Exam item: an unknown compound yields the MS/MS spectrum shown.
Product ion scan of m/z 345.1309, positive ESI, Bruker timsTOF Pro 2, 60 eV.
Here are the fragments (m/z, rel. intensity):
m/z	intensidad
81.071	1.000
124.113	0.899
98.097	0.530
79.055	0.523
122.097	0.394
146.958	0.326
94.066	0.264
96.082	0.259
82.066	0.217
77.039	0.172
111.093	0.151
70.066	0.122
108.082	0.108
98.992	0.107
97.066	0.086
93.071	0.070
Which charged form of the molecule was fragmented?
[M+H]+
Write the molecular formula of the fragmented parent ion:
C15H25N2O3S2+
Dominant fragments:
124.113 C8H14N+; 122.097 C8H12N+; 98.097 C6H12N+; 81.071 C6H9+; 79.055 C6H7+
m/z 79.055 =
C6H7+
What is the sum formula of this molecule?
C15H24N2O3S2
Substructures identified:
tertiary amine, sulfonamide, piperidine, thiophene
2D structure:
CC1CCC(CN2CCC(NS(=O)(=O)c3cccs3)CC2)O1
Record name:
N-{1-[(5-methyloxolan-2-yl)methyl]piperidin-4-yl}thiophene-2-sulfonamide
